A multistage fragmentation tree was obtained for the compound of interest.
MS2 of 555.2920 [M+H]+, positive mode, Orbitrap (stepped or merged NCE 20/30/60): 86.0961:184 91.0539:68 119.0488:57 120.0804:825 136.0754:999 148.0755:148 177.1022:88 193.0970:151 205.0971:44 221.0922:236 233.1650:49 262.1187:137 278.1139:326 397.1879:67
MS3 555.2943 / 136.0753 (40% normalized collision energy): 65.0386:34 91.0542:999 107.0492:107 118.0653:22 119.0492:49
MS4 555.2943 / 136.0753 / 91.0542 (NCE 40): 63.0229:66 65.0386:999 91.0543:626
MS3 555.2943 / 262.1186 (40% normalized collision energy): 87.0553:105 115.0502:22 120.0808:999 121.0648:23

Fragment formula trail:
C28H39N6O6+, minus C20H29N5O5 gives C8H10NO+, minus CH3NO gives C7H7+
C28H39N6O6+, minus C15H23N3O3 gives C13H16N3O3+
Formula: C28H38N6O6
Smiles: CC(C)CC(NC(=O)C(Cc1ccccc1)NC(=O)CNC(=O)CNC(=O)C(N)Cc1ccc(O)cc1)C(N)=O
Name: Leu-Enkephalin amide
